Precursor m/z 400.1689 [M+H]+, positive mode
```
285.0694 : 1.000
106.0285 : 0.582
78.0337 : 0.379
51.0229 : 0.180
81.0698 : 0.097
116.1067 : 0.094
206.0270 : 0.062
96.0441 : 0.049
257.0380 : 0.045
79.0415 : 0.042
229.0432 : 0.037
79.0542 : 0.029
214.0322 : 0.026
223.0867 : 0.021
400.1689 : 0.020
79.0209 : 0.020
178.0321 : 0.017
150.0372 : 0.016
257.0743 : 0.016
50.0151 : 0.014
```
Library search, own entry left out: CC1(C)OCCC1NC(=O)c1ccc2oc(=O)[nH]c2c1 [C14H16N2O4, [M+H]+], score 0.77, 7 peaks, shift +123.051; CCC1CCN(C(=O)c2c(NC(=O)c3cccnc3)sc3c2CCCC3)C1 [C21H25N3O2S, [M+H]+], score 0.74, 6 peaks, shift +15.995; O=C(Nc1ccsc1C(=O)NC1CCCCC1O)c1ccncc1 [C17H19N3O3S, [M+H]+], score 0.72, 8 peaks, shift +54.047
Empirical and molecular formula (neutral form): C21H25N3O3S
Peak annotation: 285.0694 C15H13N2O2S+, 206.0270 C10H8NO2S+, 116.1067 C6H14NO+, 106.0285 C6H4NO+, 96.0441 C5H6NO+, 81.0698 C6H9+, 78.0337 C5H4N+, 51.0229 C4H3+
What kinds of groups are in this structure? amide, alcohol, pyridine, thiophene
Translate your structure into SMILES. O=C(Nc1sc2c(c1C(=O)NC1CCC(O)CC1)CCCC2)c1cccnc1
MS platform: Orbitrap ID-X, MSn scans merged into one pseudo-MS2
CE: stepped or merged NCE 15/20/40/60
